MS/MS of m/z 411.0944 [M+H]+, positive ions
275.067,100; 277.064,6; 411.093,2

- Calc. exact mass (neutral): 410.0860
- Which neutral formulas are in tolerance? C18H12F2N8S (-0.6 ppm), C18H22Cl2F2O4 (+2.0 ppm), C17H16F2N4O4S (+2.7 ppm), C9H12F6N8O4 (-3.5 ppm), C15H16FN6O5P (-7.9 ppm); 246 CHNOPSFCl formulas within 10 ppm
- Determine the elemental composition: C17H16F2N4O4S
- Annotated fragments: 275.067 C11H13F2N2O2S+
- SMILES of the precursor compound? O=S(=O)(c1cc(F)ccc1F)N1CCN(Cc2nc(-c3ccco3)no2)CC1
- Instrument: Bruker timsTOF Pro 2
- Collision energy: 20 eV
- Collision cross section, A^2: 194.6
